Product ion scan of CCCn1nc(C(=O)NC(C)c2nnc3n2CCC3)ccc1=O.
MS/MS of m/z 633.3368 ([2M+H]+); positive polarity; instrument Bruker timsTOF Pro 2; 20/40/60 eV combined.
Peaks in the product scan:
strong (>30%): 317.1723 [C15H21N6O2+]
medium (5-30%): 165.0676 [C8H9N2O2+] 136.0872 [C7H10N3+] 110.0722 [C5H8N3+]
